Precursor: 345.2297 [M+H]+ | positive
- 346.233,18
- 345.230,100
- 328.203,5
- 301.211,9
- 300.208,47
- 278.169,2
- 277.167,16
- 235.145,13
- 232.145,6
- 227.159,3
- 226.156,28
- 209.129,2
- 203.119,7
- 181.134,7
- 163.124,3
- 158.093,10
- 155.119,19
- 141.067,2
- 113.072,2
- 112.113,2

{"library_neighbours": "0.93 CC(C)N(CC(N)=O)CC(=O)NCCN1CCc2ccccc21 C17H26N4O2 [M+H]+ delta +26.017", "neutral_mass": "344.2212", "candidate_formulas": "C14H31F3N4S (+0.8 ppm), C12H28N10S (+1.5 ppm), C18H33ClN2O2 (-1.8 ppm), C19H28N4O2 (+3.5 ppm), C14H26F2N8 (-7.0 ppm); 21 CHNOPSFCl formulas within 10 ppm", "formula": "C19H28N4O2", "fragments": "300.208 C18H26N3O+, 226.156 C11H20N3O2+, 155.119 C8H15N2O+", "neutral_losses": "CH3NO (formamide (or NH3 + CO)) to 300.208", "smiles": "NC(=O)CN(CC(=O)NCCN1CCc2ccccc21)C1CCCC1", "instrument": "Bruker timsTOF Pro 2", "collision_energy": "20 eV"}
